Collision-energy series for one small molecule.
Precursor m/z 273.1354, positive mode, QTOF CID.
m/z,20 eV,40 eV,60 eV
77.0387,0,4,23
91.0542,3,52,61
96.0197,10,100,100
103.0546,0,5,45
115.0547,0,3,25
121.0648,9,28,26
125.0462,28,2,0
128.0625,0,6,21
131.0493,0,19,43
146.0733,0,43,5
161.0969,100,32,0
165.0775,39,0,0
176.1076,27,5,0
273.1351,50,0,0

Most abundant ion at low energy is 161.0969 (C11H13O+); at high energy it is 96.0197 (C3H2N3O+).
- How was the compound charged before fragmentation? [M+H]+
- Annotate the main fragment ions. 176.1076 C11H14NO+, 165.0775 C7H9N4O+, 161.0969 C11H13O+, 131.0493 C9H7O+, 128.0625 C10H8+, 125.0462 C4H5N4O+, 121.0648 C8H9O+, 115.0547 C9H7+
- what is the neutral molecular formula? C14H16N4O2
- Report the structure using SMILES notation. COc1ccccc1C1CCN(C(=O)c2c[nH]nn2)C1
